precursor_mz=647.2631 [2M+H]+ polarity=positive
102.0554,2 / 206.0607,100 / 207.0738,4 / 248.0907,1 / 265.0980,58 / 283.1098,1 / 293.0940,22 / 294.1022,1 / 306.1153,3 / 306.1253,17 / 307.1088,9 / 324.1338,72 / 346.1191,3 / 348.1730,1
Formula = C18H17N3O3
Smiles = CNC(=O)C(O)CNC(=O)c1ccccc1-c1ccccc1C#N
Instrument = Bruker timsTOF Pro 2
Collision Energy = 40 eV
Ccs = 238.7
